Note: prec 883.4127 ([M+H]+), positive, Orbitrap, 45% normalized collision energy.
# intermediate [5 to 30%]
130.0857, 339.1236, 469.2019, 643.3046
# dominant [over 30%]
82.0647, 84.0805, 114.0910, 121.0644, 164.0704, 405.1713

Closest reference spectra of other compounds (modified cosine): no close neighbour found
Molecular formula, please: C49H54N8O8
Precursor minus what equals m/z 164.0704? C40H45N7O6
DBE: 27
Name: Velpatasvir
Output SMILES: COCC1CC(c2ncc(-c3ccc4c(c3)COc3cc5c(ccc6[nH]c(C7CCC(C)N7C(=O)C(NC(=O)OC)C(C)C)nc65)cc3-4)[nH]2)N(C(=O)C(NC(=O)OC)c2ccccc2)C1
